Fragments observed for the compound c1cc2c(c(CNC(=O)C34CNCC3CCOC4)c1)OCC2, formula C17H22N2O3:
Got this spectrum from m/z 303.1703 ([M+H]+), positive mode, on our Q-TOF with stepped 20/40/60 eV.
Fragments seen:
high: 133.0655 [C9H9O+], 303.1711 [C17H23N2O3+] | mid: 77.0386 [C6H5+], 79.0543 [C6H7+], 103.0547 [C8H7+], 105.0702 [C8H9+], 126.0917 [C7H12NO+] | low: 82.0652 [C5H8N+], 97.0654 [C6H9O+], 154.0868 [C8H12NO2+], 183.1130 [C9H15N2O2+]
Collision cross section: 174.4
